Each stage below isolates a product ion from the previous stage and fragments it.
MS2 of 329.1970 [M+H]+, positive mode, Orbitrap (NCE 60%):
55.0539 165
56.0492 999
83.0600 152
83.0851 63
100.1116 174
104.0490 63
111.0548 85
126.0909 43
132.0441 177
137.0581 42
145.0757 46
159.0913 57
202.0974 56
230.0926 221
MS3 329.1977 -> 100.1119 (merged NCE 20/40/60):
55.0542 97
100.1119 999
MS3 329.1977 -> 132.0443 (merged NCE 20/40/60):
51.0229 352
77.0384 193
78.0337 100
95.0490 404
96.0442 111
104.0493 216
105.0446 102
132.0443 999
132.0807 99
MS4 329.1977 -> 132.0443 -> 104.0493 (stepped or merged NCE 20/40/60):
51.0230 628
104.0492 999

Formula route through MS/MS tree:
C18H25N4O2+ -(C12H11N3O2)-> C6H14N+
Q: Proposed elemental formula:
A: C18H24N4O2
Q: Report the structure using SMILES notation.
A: Cc1c(NC(=O)N2CCC(C)CC2)c(=O)n(-c2ccccc2)n1C
Q: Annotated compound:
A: N-(1,5-dimethyl-3-oxo-2-phenyl-2,3-dihydro-1H-pyrazol-4-yl)-4-methyl-1-piperidinecarboxamide
